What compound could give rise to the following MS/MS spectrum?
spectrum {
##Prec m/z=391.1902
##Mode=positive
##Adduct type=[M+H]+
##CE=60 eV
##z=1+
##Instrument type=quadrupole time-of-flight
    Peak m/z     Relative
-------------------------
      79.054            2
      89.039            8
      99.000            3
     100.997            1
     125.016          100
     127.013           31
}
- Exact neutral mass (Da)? 390.1823
- Based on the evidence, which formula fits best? C20H27ClN4O2
- What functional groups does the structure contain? amide, alcohol, tertiary amine, benzene ring, pyrazole, aryl chloride
- Which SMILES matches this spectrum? CCN(CC(=O)NC1CC(Cn2cccn2)CC1O)Cc1ccc(Cl)cc1
